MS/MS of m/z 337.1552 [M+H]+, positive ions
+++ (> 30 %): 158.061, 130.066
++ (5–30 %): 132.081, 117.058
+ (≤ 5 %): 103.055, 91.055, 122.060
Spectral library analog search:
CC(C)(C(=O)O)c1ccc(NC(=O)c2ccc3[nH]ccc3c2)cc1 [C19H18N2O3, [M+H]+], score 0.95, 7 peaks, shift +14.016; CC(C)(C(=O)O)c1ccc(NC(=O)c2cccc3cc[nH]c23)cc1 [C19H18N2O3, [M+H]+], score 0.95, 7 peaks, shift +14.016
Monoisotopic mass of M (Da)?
336.1474
Molecular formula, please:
C20H20N2O3
Connectivity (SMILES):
CC(Cc1ccc(NC(=O)c2cccc3c2ccn3C)cc1)C(=O)O
MS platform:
Bruker timsTOF Pro 2
CE:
40 eV
Collision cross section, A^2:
186.8
